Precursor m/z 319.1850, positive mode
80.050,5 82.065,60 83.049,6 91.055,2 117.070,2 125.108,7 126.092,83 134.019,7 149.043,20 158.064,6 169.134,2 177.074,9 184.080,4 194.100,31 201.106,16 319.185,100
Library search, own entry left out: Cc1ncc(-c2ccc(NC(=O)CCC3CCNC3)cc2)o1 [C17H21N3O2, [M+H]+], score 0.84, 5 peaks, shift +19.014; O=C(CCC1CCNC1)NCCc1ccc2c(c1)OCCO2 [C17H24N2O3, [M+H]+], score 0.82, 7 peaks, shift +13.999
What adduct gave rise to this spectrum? [M+H]+
Chemical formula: C18H26N2OS
Which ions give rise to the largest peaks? 201.106 C9H17N2OS+, 194.100 C11H16NS+, 149.043 C9H9S+, 126.092 C7H12NO+, 82.065 C5H8N+
Loss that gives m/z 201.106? C9H10
Inferred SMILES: CC1SCCN(C(=O)CC2CCNCC2)C1c1ccccc1
MS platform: Bruker timsTOF Pro 2
Collision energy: 20/40/60 eV combined
CCS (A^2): 179.0
